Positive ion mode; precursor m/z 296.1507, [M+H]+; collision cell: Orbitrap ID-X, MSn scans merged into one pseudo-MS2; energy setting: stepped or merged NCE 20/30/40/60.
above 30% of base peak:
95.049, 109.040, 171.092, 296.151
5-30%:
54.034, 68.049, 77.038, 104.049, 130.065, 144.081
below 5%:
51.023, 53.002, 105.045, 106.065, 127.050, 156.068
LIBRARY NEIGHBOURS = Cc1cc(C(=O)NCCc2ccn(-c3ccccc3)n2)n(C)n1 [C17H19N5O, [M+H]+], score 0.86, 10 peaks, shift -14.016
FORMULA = C16H17N5O
PRECURSOR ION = C16H18N5O+
GROUPS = amide; benzene ring; pyrazole
SMILES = Cn1nccc1C(=O)NCCc1cnn(-c2ccccc2)c1
